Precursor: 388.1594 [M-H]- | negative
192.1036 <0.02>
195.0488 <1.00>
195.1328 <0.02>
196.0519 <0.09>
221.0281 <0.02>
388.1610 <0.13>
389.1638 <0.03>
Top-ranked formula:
C19H21F2N5O2
Identify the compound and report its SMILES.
O=C(Nc1nc(-c2c(F)cccc2F)n[nH]1)C1CC(=O)N(C2CCCCC2)C1
Can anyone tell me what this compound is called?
1-cyclohexyl-N-[3-(2,6-difluorophenyl)-1H-1,2,4-triazol-5-yl]-5-oxopyrrolidine-3-carboxamide
Which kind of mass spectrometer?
Bruker timsTOF Pro 2
Energy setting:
40 eV
CCS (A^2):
202.9
